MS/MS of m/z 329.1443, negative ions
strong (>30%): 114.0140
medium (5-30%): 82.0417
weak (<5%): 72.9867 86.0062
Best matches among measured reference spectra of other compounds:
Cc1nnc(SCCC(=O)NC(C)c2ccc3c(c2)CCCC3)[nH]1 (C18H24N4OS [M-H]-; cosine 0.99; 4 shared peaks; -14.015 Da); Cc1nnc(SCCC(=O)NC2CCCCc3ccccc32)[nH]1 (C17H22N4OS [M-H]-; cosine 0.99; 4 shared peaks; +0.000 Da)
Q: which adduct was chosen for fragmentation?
[M-H]-
Computed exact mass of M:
330.1514
Candidate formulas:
C17H22N4OS (+0.4 ppm), C14H20F2N4O3 (+3.7 ppm), C19H23ClN2O (+5.1 ppm); 46 CHNOPSFCl formulas within 10 ppm
What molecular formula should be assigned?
C17H22N4OS
Calculated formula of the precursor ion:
C17H21N4OS-
Fragment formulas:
114.0140 C3H4N3S-; 82.0417 C3H4N3-
Unsaturation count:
9
Suggested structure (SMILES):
Cc1ccc2c(c1)C(NC(=O)CCSc1nnc(C)[nH]1)C(C)C2
Instrument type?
Bruker timsTOF Pro 2
Energy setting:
60 eV
CCS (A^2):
180.1
